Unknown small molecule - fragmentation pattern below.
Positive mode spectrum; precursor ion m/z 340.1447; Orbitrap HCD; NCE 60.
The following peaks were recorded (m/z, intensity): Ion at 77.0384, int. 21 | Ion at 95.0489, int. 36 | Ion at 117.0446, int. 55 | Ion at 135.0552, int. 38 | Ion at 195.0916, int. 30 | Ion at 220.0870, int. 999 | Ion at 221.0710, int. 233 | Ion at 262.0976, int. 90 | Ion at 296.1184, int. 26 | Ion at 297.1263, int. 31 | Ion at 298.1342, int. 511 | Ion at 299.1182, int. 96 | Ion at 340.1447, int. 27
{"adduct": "[M+H]+", "neutral_losses": "C2H2O (ketene) to 298.1342, C6H6 (benzene) to 262.0976", "formula": "C22H17N3O", "smiles": "c12ccc(NC(C)=O)cc1nc(-c1ccccc1)c(-c1ccccc1)n2"}
